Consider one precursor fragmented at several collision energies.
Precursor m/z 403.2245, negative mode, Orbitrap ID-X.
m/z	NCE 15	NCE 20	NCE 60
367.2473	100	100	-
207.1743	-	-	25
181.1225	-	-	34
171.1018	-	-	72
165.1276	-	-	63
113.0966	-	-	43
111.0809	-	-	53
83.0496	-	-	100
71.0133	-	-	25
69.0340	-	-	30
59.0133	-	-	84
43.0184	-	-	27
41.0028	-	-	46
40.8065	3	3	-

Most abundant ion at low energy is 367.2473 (C21H35O5-); at high energy it is 83.0496 (C5H7O-).
Adduct: [M+Cl]-
Fragments: 367.2473 C21H35O5-, 207.1743 C14H23O-, 181.1225 C11H17O2-, 171.1018 C9H15O3-, 165.1276 C11H17O-, 113.0966 C7H13O-, 111.0809 C7H11O-, 83.0496 C5H7O-
Formula: C21H36O5
Smiles: CCCCCC(C)(O)C=CC1C(O)CC(O)C1CC=CCCCC(=O)O
Name: Carboprost
